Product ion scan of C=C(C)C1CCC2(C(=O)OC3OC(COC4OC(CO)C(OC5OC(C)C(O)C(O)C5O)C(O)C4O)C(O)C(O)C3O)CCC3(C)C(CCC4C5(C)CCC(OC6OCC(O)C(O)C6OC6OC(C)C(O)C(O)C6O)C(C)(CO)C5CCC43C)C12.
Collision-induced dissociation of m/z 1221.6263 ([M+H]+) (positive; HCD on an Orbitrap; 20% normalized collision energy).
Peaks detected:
peaks = [
    (85.0282,100,"C4H5O2+"),
    (97.0283,22,"C5H5O2+"),
    (111.0440,51,"C6H7O2+"),
    (127.0389,22,"C6H7O3+"),
    (129.0545,98,"C6H9O3+"),
    (147.0652,48,"C6H11O4+"),
    (239.0915,23),
    (273.0979,22,"C12H17O7+"),
    (279.1085,37,"C11H19O8+"),
    (293.1241,42,"C12H21O8+"),
    (309.1190,26,"C12H21O9+"),
    (437.3428,32)
]
